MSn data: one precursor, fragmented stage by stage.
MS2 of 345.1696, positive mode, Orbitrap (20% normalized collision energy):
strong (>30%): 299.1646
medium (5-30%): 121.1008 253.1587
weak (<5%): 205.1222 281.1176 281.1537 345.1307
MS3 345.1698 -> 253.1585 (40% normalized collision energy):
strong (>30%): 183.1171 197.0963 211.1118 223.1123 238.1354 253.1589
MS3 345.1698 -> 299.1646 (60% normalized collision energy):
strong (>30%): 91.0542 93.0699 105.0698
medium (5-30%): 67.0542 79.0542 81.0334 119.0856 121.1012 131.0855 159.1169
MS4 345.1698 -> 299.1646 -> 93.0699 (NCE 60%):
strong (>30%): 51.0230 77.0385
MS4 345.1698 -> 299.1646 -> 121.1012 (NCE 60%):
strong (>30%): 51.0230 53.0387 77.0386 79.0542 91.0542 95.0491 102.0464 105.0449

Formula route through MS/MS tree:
C20H25O5+ -(C2H4O4)-> C18H21O+
C20H25O5+ -(CH2O2)-> C19H23O3+ -(C12H14O3)-> C7H9+
C20H25O5+ -(CH2O2)-> C19H23O3+ -(C10H10O3)-> C9H13+
adduct	[M+H]+
formula	C20H24O5
np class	Terpenoids / Diterpenoids
smiles	CC1CCC2(C)C3(C)CCC2(OC3=O)C12CC(c1ccoc1)OC2=O
name	Isochiliolide lactone
